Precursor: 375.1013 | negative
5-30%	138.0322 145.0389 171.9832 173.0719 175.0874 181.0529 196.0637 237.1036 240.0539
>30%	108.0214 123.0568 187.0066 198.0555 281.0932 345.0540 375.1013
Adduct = [M-H]-
Formula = C18H20N2O5S
Fragments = 345.0540 C16H13N2O5S-; 187.0066 C7H7O4S-; 175.0874 C10H11N2O-; 173.0719 C10H9N2O-; 145.0389 C8H5N2O-
Smiles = c1(OC)ccc(OC)c(S(=O)(=O)Nc2ccccc2C(=O)NCC=C)c1
Name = 2-(2,5-dimethoxybenzenesulfonamido)-N-(prop-2-en-1-yl)benzamide
Instrument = Bruker timsTOF Pro 2
Collision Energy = 40 eV
Ccs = 182.0
